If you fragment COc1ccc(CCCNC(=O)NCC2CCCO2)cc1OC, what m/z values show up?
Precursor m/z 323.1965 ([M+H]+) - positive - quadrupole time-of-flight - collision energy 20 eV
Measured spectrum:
# m/z	intensità	assegnazione
85.066	16	C5H9O+
102.092	100	C5H12NO+
196.134	11	C11H18NO2+
323.199	17	C17H27N2O4+
CCS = 172.4
